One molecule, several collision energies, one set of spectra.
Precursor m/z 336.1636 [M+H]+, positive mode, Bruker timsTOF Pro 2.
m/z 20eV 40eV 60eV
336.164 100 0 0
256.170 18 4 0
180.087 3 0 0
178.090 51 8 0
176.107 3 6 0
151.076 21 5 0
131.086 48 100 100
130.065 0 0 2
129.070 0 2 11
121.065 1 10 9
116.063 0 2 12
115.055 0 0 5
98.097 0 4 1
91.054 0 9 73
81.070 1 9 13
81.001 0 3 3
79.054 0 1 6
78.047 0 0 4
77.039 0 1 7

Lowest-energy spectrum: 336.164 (C18H26NO3S+) on top. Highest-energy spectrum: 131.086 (C10H11+) on top.
Question: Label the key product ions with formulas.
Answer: 256.170 C17H22NO+; 178.090 C7H16NO2S+; 131.086 C10H11+; 129.070 C10H9+; 121.065 C8H9O+; 116.063 C9H8+; 91.054 C7H7+; 81.070 C6H9+
Question: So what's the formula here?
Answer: C18H25NO3S
Question: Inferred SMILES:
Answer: CS(=O)(=O)C1CCCC(NC(=O)C2CCCc3ccccc32)C1
